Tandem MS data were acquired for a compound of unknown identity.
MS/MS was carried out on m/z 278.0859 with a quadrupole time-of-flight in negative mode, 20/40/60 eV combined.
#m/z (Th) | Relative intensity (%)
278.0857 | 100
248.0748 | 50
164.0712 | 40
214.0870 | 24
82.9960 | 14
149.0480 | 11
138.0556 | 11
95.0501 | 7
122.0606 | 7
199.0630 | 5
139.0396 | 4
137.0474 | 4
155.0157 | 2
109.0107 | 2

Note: [M-H]- assumed; M = 278.0859 + 1.0073 = 279.0932 Da.
formula_candidates=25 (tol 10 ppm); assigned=C14H17NO3S; error=+0.9 ppm; rdbe=7
Peak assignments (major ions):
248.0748 C13H14NO2S-, loss of formaldehyde (CH2O)
164.0712 C9H10NO2-, loss of C5H6OS
149.0480 C8H7NO2-, loss of C6H9OS
138.0556 C7H8NO2-, loss of C7H8OS
137.0474 C7H7NO2-, loss of C7H9OS
122.0606 C7H8NO-, loss of C7H8O2S
95.0501 C6H7O-, loss of C8H9NO2S
82.9960 C4H3S-, loss of C10H13NO3
Cleavage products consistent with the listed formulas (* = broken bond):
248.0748 *CC(NC(=O)c1cc(C)oc1C)c1cccs1
164.0712 *CC(*)NC(=O)c1cc(C)oc1C
149.0480 *C(*)NC(=O)c1cc(C)oc1C
138.0556 *NC(=O)c1cc(C)oc1C
Structure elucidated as Cc1cc(C(=O)NC(CCO)c2cccs2)c(C)o1; its formula is C14H17NO3S.
